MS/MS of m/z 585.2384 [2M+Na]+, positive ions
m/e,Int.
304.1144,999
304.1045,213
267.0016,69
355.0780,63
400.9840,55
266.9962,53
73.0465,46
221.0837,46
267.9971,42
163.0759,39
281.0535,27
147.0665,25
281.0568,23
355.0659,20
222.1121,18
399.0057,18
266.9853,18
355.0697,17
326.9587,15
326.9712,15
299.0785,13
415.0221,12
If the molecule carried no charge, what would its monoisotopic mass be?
281.1239
Formula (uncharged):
C12H18F3NO3
In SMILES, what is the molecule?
CC(CNC(=O)C1CCCCC1C(F)(F)F)C(=O)O
Which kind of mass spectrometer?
Bruker timsTOF Pro 2
CE:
40 eV
Collision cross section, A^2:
222.1
